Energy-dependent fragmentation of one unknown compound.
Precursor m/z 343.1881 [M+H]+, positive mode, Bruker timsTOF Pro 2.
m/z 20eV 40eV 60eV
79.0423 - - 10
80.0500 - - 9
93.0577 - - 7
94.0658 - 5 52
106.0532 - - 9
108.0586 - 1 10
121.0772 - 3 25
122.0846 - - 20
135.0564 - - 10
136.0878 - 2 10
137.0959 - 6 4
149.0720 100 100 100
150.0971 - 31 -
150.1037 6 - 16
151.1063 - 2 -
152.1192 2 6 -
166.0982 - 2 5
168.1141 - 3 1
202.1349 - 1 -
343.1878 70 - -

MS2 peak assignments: 150.1037 C8H12N3+; 149.0720 C8H9N2O+; 122.0846 C7H10N2+; 121.0772 C7H9N2+
Formula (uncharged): C17H22N6O2
Output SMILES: c1cc(N2CCCC(NC(=O)c3ccc(N(C)C)nc3)C2=O)n(C)n1
